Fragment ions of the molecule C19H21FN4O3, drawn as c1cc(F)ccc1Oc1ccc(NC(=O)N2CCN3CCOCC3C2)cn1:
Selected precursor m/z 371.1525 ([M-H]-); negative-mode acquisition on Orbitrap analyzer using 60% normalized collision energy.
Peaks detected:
#m/z (Th)	abundance	Ion
41.9981	0.86	CNO-
65.9980	0.12	C3NO-
89.0140	0.09	C5HN2-
91.0296	1.00	C5H3N2-
106.0166	0.08	C5H2N2O-
108.0323	0.08	C5H4N2O-
111.0247	0.21	C6H4FO-
134.0116	0.86	C6H2N2O2-
135.0194	0.79	C6H3N2O2-
159.0358	0.46
162.0303	0.07	C7H4N3O2-
185.0513	0.55	C11H6FN2-
201.0461	0.09
203.0620	0.08
229.0412	0.47
232.1082	0.10	C12H14N3O2-
